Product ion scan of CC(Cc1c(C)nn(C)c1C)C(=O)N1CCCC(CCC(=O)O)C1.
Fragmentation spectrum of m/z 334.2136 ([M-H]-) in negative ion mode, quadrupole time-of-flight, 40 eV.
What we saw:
strong (>30%): 177.1029 [C10H13N2O-]
medium (5-30%): 156.1032 [C8H14NO2-] 162.0798 [C9H10N2O-] 168.1392 [C10H18NO-] 194.1264 290.2233 [C17H28N3O-] 334.2115 [C18H28N3O3-]
weak (<5%): 175.0874 [C10H11N2O-]
Ion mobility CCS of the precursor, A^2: 177.8
